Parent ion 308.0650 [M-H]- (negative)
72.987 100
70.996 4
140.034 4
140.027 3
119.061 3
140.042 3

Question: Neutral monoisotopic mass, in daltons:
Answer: 309.0718
Question: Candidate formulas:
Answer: C7H18F2N3O4PS (-0.3 ppm), C12H15N5OS2 (+1.5 ppm), C9H19ClF2NO4P (+4.7 ppm), C12H15F3NO3P (-6.1 ppm); 57 CHNOPSFCl formulas within 10 ppm
Question: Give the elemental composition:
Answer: C12H15N5OS2
Question: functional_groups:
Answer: urea, thiazole
Question: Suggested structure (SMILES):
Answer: Cc1nc(C)c(CNC(=O)Nc2nnc(C3CC3)s2)s1
Question: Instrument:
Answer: Bruker timsTOF Pro 2
Question: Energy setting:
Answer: 60 eV
Question: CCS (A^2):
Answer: 180.0
